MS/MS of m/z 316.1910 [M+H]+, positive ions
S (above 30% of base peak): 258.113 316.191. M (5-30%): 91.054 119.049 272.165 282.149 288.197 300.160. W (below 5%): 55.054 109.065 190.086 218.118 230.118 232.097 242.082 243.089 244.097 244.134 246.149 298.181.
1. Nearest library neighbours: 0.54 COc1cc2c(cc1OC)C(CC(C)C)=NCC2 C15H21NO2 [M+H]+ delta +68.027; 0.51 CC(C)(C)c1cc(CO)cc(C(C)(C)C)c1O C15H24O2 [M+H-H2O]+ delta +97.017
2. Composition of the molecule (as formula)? C19H25NO3
3. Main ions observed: 300.160 C18H22NO3+; 258.113 C15H16NO3+; 119.049 C8H7O+
4. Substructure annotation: ketone; methoxy; benzene ring
5. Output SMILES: COc1cc2c(cc1OC)C1=CC(=O)C(CC(C)C)CN1CC2
6. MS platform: Orbitrap ID-X
7. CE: NCE 20/60 merged
